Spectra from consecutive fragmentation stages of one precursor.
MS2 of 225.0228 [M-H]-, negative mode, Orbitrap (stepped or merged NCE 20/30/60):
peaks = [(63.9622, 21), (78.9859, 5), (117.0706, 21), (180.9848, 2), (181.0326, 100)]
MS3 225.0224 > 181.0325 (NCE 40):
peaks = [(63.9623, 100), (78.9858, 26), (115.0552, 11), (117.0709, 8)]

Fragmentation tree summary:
C10H9O4S- -(CO2)-> C9H9O2S-
What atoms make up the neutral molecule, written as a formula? C10H10O4S
Annotation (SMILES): O=C(O)C1CCS(=O)(=O)c2ccccc21
